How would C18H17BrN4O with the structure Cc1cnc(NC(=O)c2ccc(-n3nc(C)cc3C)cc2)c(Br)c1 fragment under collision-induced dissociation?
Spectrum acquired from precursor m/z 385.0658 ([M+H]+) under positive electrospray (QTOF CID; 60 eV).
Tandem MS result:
103.055 = 575
130.066 = 999
132.069 = 348
144.081 = 243
156.069 = 317 C10H8N2+
170.084 = 255 C11H10N2+
171.093 = 895 C11H11N2+
199.088 = 967 C12H11N2O+
